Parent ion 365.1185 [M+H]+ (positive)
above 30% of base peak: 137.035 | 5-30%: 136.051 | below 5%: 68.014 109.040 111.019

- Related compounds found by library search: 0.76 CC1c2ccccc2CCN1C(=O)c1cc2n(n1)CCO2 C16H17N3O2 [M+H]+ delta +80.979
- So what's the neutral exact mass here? 364.1102
- Possible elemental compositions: C14H18F6O4 (+0.8 ppm), C18H22ClN2O2P (+1.3 ppm), C14H21FN2O6S (+2.2 ppm), C17H18ClFN4O2 (+2.7 ppm); 121 CHNOPSFCl formulas within 10 ppm
- From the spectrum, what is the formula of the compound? C17H18ClFN4O2
- Proposed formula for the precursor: C17H19ClFN4O2+
- Give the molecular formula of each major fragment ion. 137.035 C6H5N2O2+; 136.051 C6H6N3O+
- What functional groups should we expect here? amide; aniline nitrogen; benzene ring; piperazine; pyrazole; aryl fluoride; aryl chloride
- In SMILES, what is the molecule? CC1CN(c2ccc(Cl)c(F)c2)CCN1C(=O)c1cc2n(n1)CCO2
- Instrument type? Bruker timsTOF Pro 2
- CE: 60 eV
- Collision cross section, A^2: 187.3
